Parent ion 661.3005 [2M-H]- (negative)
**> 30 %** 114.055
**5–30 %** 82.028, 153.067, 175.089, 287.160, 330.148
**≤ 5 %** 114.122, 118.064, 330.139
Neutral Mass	331.1532
Formula	C17H21N3O4
Fragments	330.148 C17H20N3O4-, 175.089 C10H11N2O-, 153.067 C7H9N2O2-, 114.055 C5H8NO2-
Groups	carboxylic acid, amide, urea, benzene ring, pyrrolidine
Smiles	O=C(O)C1CCCN1C(=O)CN1CCC(c2ccccc2)NC1=O
Instrument	Bruker timsTOF Pro 2
Collision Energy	60 eV
Ccs	242.9
